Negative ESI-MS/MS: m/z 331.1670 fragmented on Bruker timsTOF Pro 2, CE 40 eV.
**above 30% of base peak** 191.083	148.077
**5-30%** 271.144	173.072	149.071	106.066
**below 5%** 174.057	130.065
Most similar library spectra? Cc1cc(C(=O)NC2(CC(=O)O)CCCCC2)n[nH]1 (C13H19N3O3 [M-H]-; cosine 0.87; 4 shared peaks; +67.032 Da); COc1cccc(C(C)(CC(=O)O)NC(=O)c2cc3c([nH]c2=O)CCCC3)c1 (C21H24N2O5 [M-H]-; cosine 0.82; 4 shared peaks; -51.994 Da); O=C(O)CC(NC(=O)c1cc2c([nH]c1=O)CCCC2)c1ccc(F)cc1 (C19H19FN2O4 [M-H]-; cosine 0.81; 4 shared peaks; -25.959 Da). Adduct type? [M-H]-. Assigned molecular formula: C18H24N2O4. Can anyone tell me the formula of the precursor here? C18H23N2O4-. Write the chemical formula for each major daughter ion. 271.144 C16H19N2O2-; 191.083 C10H11N2O2-; 173.072 C10H9N2O-; 149.071 C8H9N2O-; 148.077 C9H10NO-; 130.065 C9H8N-; 106.066 C7H8N-. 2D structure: CC(=O)Nc1cccc(C(=O)NC2(CC(=O)O)CCCCC2)c1C.
